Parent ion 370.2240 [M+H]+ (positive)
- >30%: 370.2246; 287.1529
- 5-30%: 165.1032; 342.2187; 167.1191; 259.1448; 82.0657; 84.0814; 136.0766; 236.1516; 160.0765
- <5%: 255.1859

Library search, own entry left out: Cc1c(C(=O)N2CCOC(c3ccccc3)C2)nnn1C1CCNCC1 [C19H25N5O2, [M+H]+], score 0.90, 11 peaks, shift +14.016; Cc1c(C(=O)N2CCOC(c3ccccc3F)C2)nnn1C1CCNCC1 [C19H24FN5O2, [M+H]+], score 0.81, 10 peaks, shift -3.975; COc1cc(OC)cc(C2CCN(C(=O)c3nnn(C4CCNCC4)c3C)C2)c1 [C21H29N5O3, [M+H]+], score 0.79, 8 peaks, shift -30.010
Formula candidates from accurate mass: C11H29FN9O2P (+0.4 ppm), C20H27N5O2 (+0.7 ppm), C18H32N3O3P (-3.8 ppm); 33 CHNOPSFCl formulas within 10 ppm
What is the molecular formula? C20H27N5O2
What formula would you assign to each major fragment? 236.1516 C11H18N5O+; 160.0765 C10H10NO+; 84.0814 C5H10N+; 82.0657 C5H8N+
Are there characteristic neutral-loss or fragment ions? 84.0814 = tetrahydropyridinium (piperidine type)
Proposed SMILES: Cc1c(C(=O)N2CCOC(C)(c3ccccc3)C2)nnn1C1CCNCC1
MS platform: Bruker timsTOF Pro 2
Energy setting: 20 eV
CCS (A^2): 195.2
